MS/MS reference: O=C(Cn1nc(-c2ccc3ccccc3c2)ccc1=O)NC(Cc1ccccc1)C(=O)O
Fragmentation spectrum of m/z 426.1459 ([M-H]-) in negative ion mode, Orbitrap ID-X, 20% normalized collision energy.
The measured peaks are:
strong (>30%): 164.0703 [C9H10NO2-] 190.0494 [C10H8NO3-] 426.1435 [C25H20N3O4-]
medium (5-30%): 41.9979 [CNO-] 118.0653 [C8H8N-] 147.0439 173.0706 175.0862 207.0673 208.0751 221.0703 [C14H9N2O-] 235.0858 [C15H11N2O-] 263.0807 [C16H11N2O2-] 282.1268 382.1536 [C24H20N3O2-]
weak (<5%): 83.0242 99.0192 192.0804 220.0754 [C15H10NO-] 229.0964
